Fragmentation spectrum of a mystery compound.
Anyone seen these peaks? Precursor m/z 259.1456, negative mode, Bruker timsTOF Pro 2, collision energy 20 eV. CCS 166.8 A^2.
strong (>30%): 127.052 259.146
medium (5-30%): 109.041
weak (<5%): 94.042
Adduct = [M-H]-
Neutral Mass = 260.1525
Precursor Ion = C15H19N2O2-
Fragments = 127.052 C5H7N2O2-, 109.041 C5H5N2O-
Formula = C15H20N2O2
Rdbe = 7
Groups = amide; lactam; benzene ring
Smiles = CCC(CNC(=O)C1CCC(=O)N1)c1ccccc1
